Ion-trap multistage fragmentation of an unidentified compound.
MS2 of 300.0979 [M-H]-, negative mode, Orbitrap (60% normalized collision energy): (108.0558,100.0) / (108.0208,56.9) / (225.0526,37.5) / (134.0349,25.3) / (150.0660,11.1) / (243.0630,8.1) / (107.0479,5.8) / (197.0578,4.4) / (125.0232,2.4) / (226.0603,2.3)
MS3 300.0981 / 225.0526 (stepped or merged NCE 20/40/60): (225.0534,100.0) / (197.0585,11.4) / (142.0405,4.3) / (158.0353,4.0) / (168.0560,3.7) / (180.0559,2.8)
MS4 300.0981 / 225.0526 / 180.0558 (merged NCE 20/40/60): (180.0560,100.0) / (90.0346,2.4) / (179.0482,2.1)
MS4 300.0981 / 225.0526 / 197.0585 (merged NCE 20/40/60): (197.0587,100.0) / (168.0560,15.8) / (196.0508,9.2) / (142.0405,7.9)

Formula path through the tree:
C15H14N3O4-, minus C3H7O2 gives C12H7N3O2-, minus CHO2 gives C11H6N3-
C15H14N3O4-, minus C3H7O2 gives C12H7N3O2-, minus CO gives C11H7N3O-
{"formula": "C15H15N3O4", "smiles": "COc1ccc(Oc2ncccc2NC(C)=O)c(C(N)=O)c1"}
